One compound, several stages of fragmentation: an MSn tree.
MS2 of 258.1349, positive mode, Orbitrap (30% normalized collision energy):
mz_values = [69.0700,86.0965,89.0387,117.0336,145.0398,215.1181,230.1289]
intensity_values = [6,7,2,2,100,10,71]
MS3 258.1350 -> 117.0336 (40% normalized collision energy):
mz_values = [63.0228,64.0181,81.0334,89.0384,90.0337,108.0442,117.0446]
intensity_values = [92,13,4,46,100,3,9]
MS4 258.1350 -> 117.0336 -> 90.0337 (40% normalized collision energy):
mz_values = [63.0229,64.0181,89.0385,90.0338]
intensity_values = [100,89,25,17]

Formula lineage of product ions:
C13H16N5O+ -(C5H11N5)-> C8H5O+
1. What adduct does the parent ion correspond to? [M+H]+
2. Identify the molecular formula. C13H15N5O
3. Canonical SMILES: CC1CCCN1C(=O)c1ccc(-c2nn[nH]n2)cc1
